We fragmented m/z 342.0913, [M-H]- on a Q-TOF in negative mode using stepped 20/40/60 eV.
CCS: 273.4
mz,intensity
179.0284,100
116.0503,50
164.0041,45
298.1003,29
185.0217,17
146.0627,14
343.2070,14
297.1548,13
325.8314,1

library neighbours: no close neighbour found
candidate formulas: C15H11F2N7O (-2.2 ppm), C17H14F5NO (-2.9 ppm), C19H18ClNO3 (+3.1 ppm), C9H16ClF2N7O3 (+4.2 ppm), C10H22N3O6PS (+5.5 ppm); 80 CHNOPSFCl formulas within 10 ppm
formula: C19H18ClNO3
fragments: 179.0284 C10H8ClO-, 164.0041 C9H5ClO-, 116.0503 C8H6N-
rdbe: 11
groups: carboxylic acid; amide; benzene ring; aryl chloride
smiles: N1(C(=O)CC(C)(C(=O)O)c2ccc(Cl)cc2)Cc2ccccc2C1
